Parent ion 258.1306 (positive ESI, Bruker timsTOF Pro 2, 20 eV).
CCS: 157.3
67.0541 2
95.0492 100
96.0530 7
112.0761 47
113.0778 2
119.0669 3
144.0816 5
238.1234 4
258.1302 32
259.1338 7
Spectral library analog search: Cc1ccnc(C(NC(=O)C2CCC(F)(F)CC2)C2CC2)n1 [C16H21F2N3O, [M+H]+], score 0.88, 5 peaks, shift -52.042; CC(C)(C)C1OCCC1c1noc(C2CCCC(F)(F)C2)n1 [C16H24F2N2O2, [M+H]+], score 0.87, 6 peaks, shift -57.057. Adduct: [M+H-H2O]+. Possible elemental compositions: C6H19F2N7OS (-0.4 ppm), C16H21NOS (-1.8 ppm), C13H19F2NO3 (+2.1 ppm), C9H18FN7S (+3.8 ppm), C6H16F3N7O2 (+7.7 ppm); 14 CHNOPSFCl formulas within 10 ppm. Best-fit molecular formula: C13H19F2NO3. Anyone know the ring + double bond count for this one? 4. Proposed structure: N(C(=O)C1CCC(F)(F)CC1)C1CCCC1C(=O)O.
